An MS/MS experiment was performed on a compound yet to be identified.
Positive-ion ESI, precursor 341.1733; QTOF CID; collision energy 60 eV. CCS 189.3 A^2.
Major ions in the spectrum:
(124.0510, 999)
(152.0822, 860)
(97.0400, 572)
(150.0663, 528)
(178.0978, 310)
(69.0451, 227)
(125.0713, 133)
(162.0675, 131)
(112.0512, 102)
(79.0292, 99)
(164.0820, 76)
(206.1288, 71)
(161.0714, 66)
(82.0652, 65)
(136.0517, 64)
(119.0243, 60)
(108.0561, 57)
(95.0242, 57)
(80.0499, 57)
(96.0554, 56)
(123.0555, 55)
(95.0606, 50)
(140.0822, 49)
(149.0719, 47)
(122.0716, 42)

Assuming [M+H]+, subtracting the adduct gives 341.1733 - 1.0073 = 340.1660 Da for the neutral.
Accurate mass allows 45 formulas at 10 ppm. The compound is C17H20N6O2 (+3.7 ppm, 11 rings plus double bonds).
My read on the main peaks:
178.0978 C9H12N3O+, loss of C8H9N3O
152.0822 C7H10N3O+, loss of C10H11N3O
150.0663 C7H8N3O+, loss of C10H13N3O
125.0713 C6H9N2O+, loss of C11H12N4O
124.0510 C5H6N3O+, loss of C12H15N3O
97.0400 C4H5N2O+, loss of C13H16N4O
69.0451 C3H5N2+, loss of C14H16N4O2
Name: 4-cyano-N-[1-(4-ethyl-3-oxo-3,4-dihydropyrazin-2-yl)piperidin-4-yl]-1H-pyrrole-2-carboxamide; Formula: C17H20N6O2; SMILES: CCn1ccnc(N2CCC(NC(=O)c3cc(C#N)c[nH]3)CC2)c1=O
